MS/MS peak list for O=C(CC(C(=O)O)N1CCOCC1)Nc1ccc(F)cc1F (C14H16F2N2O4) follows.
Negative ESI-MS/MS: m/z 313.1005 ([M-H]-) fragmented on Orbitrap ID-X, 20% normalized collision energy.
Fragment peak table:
m/z 162.0351|14; 182.0412|5; 184.0605|12; 206.0248|9; 226.0310|100; 313.0994|26
